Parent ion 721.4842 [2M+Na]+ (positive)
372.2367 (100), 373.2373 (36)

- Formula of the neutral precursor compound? C18H31N5O2
- MS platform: Bruker timsTOF Pro 2
- Which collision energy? 40 eV
- CCS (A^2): 281.2
